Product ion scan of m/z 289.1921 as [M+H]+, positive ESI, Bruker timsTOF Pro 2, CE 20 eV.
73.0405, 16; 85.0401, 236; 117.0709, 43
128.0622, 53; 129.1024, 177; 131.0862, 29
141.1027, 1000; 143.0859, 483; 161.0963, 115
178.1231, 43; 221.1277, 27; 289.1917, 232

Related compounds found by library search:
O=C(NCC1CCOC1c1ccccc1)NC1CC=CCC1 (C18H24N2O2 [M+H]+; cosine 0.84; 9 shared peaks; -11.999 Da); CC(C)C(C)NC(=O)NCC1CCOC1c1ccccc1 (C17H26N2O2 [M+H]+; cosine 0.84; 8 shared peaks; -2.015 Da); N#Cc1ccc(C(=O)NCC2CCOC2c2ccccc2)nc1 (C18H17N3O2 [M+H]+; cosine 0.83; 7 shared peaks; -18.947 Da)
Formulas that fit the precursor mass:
C10H24N8S (+1.2 ppm), C15H29O3P (-2.1 ppm), C17H24N2O2 (+3.6 ppm), C7H22F2N8O2 (+5.0 ppm), C14H28N2O2S (-8.1 ppm); 12 CHNOPSFCl formulas within 10 ppm
Composition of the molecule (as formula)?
C17H24N2O2
Structure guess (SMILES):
CC1CC1CNC(=O)NCC1CCOC1c1ccccc1
